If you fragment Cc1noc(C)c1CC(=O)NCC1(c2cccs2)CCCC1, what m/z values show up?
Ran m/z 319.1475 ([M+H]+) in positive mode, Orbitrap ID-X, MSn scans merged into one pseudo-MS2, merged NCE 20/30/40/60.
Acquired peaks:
+++ [> 30 %] | 319.148 97.011 138.055 110.060 155.081 165.073
++ [5–30 %] | 53.039 98.096
